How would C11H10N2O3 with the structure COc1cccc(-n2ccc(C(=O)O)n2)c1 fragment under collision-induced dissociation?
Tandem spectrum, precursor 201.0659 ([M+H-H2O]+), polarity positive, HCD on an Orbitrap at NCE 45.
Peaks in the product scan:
Peak: 79.0415, Intensity: 10
Peak: 80.0491, Intensity: 12
Peak: 103.0413, Intensity: 28
Peak: 129.0443, Intensity: 24 "C8H5N2+"
Peak: 130.0522, Intensity: 100 "C8H6N2+"
Peak: 142.0522, Intensity: 62 "C9H6N2+"
Peak: 158.0471, Intensity: 57 "C9H6N2O+"
Peak: 176.0579, Intensity: 15 "C9H8N2O2+"
